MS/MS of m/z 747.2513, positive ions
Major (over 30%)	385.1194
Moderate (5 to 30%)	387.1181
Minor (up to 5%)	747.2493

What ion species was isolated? [2M+Na]+. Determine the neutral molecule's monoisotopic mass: 362.1300. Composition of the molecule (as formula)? C18H22N2O4S. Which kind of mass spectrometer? Bruker timsTOF Pro 2. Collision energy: 20/40/60 eV combined. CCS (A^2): 257.2.
